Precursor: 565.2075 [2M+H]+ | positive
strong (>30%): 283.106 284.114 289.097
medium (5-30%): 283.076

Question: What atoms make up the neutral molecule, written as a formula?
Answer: C16H14N2O3
Question: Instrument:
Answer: Bruker timsTOF Pro 2
Question: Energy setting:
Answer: 20 eV
Question: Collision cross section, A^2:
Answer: 233.7
